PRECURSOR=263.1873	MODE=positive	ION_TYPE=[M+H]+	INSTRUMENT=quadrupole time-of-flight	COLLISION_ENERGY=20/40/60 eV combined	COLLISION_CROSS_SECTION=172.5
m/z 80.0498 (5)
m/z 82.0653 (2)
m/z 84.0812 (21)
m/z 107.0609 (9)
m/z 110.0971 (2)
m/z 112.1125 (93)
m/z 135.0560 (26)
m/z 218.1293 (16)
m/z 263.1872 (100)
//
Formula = C14H22N4O
Name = N-(1-ethylpiperidin-3-yl)-2,4-dimethylpyrimidine-5-carboxamide
Smiles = CCN1CCCC(NC(=O)c2cnc(C)nc2C)C1
